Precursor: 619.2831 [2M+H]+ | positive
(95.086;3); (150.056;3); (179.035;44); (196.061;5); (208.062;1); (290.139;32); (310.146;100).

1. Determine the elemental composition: C16H20FNO4
2. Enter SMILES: O=C(O)COc1cccc(C(=O)NCC2CCCC(F)C2)c1
3. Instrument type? Bruker timsTOF Pro 2
4. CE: 20/40/60 eV combined
5. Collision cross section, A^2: 236.8
